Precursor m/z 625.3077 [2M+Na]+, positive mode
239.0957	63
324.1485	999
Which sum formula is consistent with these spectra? C17H20FN3O. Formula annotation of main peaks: 324.1485 C17H20FN3NaO+, 239.0957 C13H13FN2Na+. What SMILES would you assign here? CC(C)NC(=O)N(C)C(c1cccc(F)c1)c1ccccn1. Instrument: Bruker timsTOF Pro 2. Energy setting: 40 eV. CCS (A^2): 240.4.
